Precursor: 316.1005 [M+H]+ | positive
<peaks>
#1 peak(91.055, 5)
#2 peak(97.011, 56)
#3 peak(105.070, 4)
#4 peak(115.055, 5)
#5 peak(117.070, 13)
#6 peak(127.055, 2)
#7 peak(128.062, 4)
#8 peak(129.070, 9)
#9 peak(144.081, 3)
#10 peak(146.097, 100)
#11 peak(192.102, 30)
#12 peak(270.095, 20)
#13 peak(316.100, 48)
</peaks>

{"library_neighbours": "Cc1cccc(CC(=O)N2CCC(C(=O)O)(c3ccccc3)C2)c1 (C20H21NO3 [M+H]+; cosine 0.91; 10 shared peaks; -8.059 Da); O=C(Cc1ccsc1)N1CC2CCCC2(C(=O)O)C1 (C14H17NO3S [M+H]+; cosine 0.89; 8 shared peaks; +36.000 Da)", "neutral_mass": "315.0929", "candidate_formulas": "C15H11F2N5O (+0.2 ppm), C17H17NO3S (+1.0 ppm), C11H23Cl2N3OS (-2.1 ppm); 49 CHNOPSFCl formulas within 10 ppm", "formula": "C17H17NO3S", "smiles": "O=C(Cc1ccsc1)N1CCC(C(=O)O)(c2ccccc2)C1", "instrument": "Bruker timsTOF Pro 2", "collision_energy": "stepped 20/40/60 eV", "ccs": "173.4"}
